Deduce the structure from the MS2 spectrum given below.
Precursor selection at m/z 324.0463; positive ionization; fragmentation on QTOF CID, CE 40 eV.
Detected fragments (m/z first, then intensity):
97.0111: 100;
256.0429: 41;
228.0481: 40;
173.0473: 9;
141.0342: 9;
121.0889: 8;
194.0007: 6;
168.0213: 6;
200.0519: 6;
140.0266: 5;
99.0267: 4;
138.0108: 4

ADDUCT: [M+H]+
NEUTRAL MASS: 323.0383
PRECURSOR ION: C15H15ClNO3S+
FRAGMENTS: 256.0429 C14H10NO2S+, 228.0481 C13H10NOS+, 97.0111 C5H5S+
FORMULA: C15H14ClNO3S
RDBE: 9
GROUPS: ester; amide; methoxy; benzene ring; thiophene; aryl chloride
SMILES: c1(C(=O)OC)ccc(Cl)c(NC(=O)Cc2ccsc2)c1C
